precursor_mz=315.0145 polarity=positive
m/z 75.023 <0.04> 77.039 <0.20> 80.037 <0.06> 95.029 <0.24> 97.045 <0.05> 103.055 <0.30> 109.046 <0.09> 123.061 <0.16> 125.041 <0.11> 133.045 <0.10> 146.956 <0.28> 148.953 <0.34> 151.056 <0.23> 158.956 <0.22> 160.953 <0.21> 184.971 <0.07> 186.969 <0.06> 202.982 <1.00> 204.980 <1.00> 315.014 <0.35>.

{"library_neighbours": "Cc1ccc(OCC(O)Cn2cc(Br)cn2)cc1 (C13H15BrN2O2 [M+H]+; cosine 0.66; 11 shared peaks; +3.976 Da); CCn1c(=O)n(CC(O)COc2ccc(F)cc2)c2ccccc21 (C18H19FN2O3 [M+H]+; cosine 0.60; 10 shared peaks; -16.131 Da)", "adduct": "[M+H]+", "neutral_mass": "314.0066", "formula": "C12H12BrFN2O2", "smiles": "c1cc(OCC(O)Cn2cc(Br)cn2)ccc1F", "instrument": "Bruker timsTOF Pro 2", "collision_energy": "stepped 20/40/60 eV", "ccs": "162.1"}
